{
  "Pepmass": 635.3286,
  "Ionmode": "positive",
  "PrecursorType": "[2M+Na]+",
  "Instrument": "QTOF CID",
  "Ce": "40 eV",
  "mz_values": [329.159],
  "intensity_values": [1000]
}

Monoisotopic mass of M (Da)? 306.1692
Neutral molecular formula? C15H22N4O3
Which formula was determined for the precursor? C30H44N8NaO6+
Which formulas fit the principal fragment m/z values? 329.159 C15H22N4NaO3+
Equivalents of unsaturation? 7
